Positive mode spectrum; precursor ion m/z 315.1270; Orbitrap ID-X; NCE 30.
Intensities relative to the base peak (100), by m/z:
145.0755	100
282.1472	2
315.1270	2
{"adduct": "[M+H]+", "neutral_mass": "314.1201", "formula": "C16H18N4OS", "fragments": "145.0755 C9H9N2+", "smiles": "CCCc1cc(=O)nc(SCc2nc3ccccc3n2C)[nH]1"}
